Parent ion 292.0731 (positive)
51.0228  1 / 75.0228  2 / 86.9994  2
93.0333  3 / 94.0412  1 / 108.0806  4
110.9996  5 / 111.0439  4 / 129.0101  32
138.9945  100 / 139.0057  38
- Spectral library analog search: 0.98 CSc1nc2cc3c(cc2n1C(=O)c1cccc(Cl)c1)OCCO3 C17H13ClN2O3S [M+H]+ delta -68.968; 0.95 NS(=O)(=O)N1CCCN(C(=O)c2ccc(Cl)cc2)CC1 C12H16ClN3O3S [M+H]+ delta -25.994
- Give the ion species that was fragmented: [M+H]+
- What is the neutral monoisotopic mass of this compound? 291.0662
- Formula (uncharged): C15H14ClNO3
- Assign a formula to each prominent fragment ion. 138.9945 C7H4ClO+; 110.9996 C6H4Cl+; 108.0806 C7H10N+
- Class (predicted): Organic oxygen compounds > Organooxygen compounds > Carbonyl compounds
- Putative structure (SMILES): Cc1cc(CC(=O)O)n(C)c1C(=O)c1ccc(Cl)cc1
- Common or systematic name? zomepirac
- Instrument: Orbitrap ID-X
- Energy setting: 60% (normalized)
